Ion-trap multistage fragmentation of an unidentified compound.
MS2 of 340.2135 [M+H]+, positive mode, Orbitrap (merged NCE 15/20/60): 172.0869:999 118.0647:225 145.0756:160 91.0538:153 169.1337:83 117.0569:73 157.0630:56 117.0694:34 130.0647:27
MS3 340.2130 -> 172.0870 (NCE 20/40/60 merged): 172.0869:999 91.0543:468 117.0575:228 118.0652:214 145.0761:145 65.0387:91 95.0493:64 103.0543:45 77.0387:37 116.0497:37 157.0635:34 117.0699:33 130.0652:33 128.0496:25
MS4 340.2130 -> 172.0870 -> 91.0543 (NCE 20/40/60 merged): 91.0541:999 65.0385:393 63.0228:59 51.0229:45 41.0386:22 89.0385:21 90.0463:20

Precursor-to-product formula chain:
C19H26N5O+ -(C9H16N2O)-> C10H10N3+ -(C3H3N3)-> C7H7+
{"formula": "C19H25N5O", "smiles": "CC(NCCCC1(C#N)CCOCC1)c1ccc(-n2cncn2)cc1"}
